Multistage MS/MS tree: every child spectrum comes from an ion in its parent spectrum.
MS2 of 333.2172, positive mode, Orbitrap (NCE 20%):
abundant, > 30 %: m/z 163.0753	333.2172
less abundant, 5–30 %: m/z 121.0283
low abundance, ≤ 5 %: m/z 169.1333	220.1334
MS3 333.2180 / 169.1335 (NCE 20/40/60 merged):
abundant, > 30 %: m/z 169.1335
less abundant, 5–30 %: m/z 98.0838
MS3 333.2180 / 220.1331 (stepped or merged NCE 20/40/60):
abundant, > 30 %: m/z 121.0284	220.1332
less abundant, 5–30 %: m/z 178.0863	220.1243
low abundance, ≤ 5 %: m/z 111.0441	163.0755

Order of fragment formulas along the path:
C19H29N2O3+, minus C10H12O2 gives C9H17N2O+
C19H29N2O3+, minus C6H11NO gives C13H18NO2+
{"adduct": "[M+H]+", "formula": "C19H28N2O3", "smiles": "CC(C)Oc1ccc(C(=O)N2CCCN(C3CCOC3)CC2)cc1"}
